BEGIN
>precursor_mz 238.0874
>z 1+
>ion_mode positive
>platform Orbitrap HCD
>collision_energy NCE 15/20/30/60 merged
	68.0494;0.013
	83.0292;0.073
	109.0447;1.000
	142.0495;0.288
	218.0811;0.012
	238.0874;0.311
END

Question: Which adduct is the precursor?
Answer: [M+H]+
Question: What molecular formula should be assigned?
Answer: C12H12FNO3
Question: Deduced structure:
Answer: O=C(O)C1CC(=O)N(Cc2ccccc2F)C1
